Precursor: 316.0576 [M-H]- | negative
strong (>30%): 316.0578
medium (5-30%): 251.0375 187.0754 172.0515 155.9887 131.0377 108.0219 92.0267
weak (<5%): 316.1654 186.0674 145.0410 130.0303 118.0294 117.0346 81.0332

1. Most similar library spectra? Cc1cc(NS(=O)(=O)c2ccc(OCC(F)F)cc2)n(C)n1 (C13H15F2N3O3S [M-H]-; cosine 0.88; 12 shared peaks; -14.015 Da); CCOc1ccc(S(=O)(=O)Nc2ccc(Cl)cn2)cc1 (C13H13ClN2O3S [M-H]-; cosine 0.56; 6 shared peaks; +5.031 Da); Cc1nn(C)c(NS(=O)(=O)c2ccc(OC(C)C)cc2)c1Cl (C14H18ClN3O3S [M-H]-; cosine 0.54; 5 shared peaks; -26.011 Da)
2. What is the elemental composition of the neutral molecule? C12H13F2N3O3S
3. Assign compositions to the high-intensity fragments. 251.0375 C10H9N3O3S-
4. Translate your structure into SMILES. Cn1nccc1NS(=O)(=O)c1ccc(OCC(F)F)cc1
5. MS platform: Bruker timsTOF Pro 2
6. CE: 20/40/60 eV combined
7. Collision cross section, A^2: 170.9
